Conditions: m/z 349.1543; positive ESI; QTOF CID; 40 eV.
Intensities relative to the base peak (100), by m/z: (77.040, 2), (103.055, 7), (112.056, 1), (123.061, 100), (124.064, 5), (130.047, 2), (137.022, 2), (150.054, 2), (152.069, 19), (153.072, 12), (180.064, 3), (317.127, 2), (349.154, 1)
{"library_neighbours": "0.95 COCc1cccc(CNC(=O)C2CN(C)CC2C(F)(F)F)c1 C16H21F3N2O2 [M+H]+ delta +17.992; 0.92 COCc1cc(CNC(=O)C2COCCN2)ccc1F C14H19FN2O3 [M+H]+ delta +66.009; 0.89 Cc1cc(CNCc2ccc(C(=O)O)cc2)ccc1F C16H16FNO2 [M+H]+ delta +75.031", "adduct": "[M+H]+", "formula": "C16H20F4N2O2", "fragments": "180.064 C7H9F3NO+, 152.069 C6H9F3N+, 103.055 C8H7+", "rdbe": "6", "groups": "amide; methoxy; tertiary amine; benzene ring; pyrrolidine; trifluoromethyl; aryl fluoride", "smiles": "COCc1cc(CNC(=O)C2CN(C)CC2C(F)(F)F)ccc1F", "name": "(3S,4S)-N-{[4-fluoro-3-(methoxymethyl)phenyl]methyl}-1-methyl-4-(trifluoromethyl)pyrrolidine-3-carboxamide"}
